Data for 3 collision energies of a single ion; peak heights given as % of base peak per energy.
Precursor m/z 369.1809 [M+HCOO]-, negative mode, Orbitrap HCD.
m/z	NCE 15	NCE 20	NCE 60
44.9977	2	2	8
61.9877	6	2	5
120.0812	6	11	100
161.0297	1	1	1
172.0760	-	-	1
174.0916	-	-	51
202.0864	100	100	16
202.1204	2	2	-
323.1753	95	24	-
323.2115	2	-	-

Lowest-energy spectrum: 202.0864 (C12H12NO2-) on top. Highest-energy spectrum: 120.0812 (C8H10N-) on top.
Question: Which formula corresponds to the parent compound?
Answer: C20H24N2O2
Question: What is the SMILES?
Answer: Cc1cc(C)cc(NC(=O)CCC(=O)Nc2cc(C)cc(C)c2)c1
Question: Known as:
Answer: N,N'-bis(3,5-dimethylphenyl)butanediamide
